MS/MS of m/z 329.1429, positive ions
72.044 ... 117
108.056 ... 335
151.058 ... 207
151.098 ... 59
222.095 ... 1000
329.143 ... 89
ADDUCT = [M+H]+
CANDIDATE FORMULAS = C17H20N4OS (-0.5 ppm), C15H22FN2O3P (+1.3 ppm), C12H23F2N2O4P (-2.2 ppm), C19H21ClN2O (+4.2 ppm); 24 CHNOPSFCl formulas within 5 ppm
FORMULA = C17H20N4OS
SMILES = O=C(NCCn1ccn2nccc12)C1(c2cccs2)CCCC1
INSTRUMENT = Orbitrap ID-X
COLLISION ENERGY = NCE 30%
